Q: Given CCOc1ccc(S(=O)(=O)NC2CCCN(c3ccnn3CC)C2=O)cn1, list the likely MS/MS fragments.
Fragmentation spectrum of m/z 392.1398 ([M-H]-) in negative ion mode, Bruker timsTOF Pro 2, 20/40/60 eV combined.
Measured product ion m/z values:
over 30%: 392.1402 [C17H22N5O4S-],201.0344,186.0234 [C7H8NO3S-],122.0614 [C7H8NO-]
5 to 30%: 364.1465 [C16H22N5O3S-],173.0025 [C5H5N2O3S-],82.0413 [C3H4N3-],76.0192 [C5H2N-]
